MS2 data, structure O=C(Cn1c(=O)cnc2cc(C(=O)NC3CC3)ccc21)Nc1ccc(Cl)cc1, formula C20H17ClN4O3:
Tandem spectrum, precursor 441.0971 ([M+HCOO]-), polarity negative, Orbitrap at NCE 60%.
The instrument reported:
82.0290	14
145.0395	12
159.0551	100
159.0910	5
173.0706	7
185.0342	13
187.0497	5
187.0861	13
188.0575	9
189.0654	9
199.0497	15
203.0445	21
215.0810	5
224.0811	6
228.0761	22
250.0603	8
